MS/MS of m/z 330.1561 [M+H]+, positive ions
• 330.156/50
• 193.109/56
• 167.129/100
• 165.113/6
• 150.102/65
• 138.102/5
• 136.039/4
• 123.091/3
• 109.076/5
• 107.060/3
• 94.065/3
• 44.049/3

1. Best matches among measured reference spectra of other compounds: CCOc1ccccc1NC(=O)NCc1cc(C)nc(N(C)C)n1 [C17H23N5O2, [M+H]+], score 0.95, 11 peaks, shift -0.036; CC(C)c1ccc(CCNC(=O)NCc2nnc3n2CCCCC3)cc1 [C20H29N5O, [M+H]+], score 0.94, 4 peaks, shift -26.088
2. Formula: C16H19N5O3
3. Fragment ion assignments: 193.109 C9H13N4O+, 167.129 C8H15N4+, 165.113 C8H13N4+, 150.102 C8H12N3+, 138.102 C7H12N3+, 136.039 C7H6NO2+, 109.076 C6H9N2+, 44.049 C2H6N+
4. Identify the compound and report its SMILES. Cc1cc(CNC(=O)Nc2ccc3c(c2)OCO3)nc(N(C)C)n1
5. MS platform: Orbitrap ID-X
6. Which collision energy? NCE 20/30/60 merged
